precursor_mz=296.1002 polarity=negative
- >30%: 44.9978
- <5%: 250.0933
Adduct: [M+HCOO]-
Formula: C10H13N5O3
Rdbe: 7
Class: Purine 3-deoxyribonucleosides
Groups: alcohol, imidazole, pyrimidine
Name: Cordycepin
Smiles: C1(n2cnc3c(N)ncnc32)OC(CO)CC1O
Reported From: Cordyceps militaris, Ophiocordyceps sinensis, Aspergillus nidulans
Instrument: Orbitrap ID-X
Collision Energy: 15% (normalized)
